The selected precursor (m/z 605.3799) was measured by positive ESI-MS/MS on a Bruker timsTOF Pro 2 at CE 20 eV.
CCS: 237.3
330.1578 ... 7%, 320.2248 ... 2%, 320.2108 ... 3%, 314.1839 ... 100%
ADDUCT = [2M+Na]+
NEUTRAL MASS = 291.1947
FORMULA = C16H25N3O2
FRAGMENTS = 314.1839 C16H25N3NaO2+
RDBE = 6
